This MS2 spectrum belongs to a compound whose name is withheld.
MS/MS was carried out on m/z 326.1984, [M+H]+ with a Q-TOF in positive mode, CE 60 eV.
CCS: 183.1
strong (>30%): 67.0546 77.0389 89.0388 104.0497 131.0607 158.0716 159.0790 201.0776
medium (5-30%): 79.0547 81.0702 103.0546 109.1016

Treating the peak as [M+H]+ leaves a neutral of 326.1984 - 1.0073 = 325.1911 Da.
Considering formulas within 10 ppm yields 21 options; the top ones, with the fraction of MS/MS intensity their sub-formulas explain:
C15H24FN5O2 -0.9 ppm, 69%
C16H28N3O2P -2.4 ppm, 69%
C18H23N5O +2.7 ppm, 100%
Assigned: C18H23N5O; ppm error +2.7; rings + double bonds 10.
Fragment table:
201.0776 C10H9N4O+, loss of C8H15N
158.0716 C9H8N3+, loss of C9H16N2O
131.0607 C8H7N2+, loss of C10H17N3O
109.1016 C8H13+, loss of C10H11N5O
104.0497 C7H6N+, loss of C11H18N4O
89.0388 C7H5+, loss of C11H19N5O
81.0702 C6H9+, loss of C12H15N5O
77.0389 C6H5+, loss of C12H19N5O; phenyl
67.0546 C5H7+, loss of C13H17N5O
Which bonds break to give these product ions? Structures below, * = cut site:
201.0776 *C(=O)NCc1cccc(-n2cncn2)c1
158.0716 *Cc1cccc(-n2cncn2)c1
109.1016 *CCCC1CCCC1*
104.0497 *NCc1cccc(*)c1
Assigned: N-{[3-(1H-1,2,4-triazol-1-yl)phenyl]methyl}-octahydro-1H-cyclopenta[b]pyridine-1-carboxamide / C18H23N5O / n1cnn(-c2cccc(CNC(=O)N3CCCC4CCCC43)c2)c1
